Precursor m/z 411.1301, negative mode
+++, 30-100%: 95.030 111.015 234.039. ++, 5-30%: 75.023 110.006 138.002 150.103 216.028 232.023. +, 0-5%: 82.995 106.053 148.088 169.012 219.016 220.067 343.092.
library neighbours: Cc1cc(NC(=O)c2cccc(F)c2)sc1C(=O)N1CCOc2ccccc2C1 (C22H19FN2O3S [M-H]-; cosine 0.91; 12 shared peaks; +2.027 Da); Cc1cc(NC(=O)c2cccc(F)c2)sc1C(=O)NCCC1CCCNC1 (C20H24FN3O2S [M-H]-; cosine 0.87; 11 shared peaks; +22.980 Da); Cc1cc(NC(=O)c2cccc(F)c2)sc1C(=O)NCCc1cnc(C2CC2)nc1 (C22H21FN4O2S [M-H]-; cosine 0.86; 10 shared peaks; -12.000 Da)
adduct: [M-H]-
formula: C21H21FN4O2S
fragments: 234.039 C12H9FNOS-; 150.103 C8H12N3-; 95.030 C6H4F-
name: 3-fluoro-N-{5-[2-(1H-imidazol-2-yl)piperidine-1-carbonyl]-4-methylthiophen-2-yl}benzamide
smiles: C1CCCC(c2ncc[nH]2)N1C(=O)c1sc(NC(=O)c2cccc(F)c2)cc1C
instrument: Bruker timsTOF Pro 2
collision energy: 60 eV
ccs: 201.8
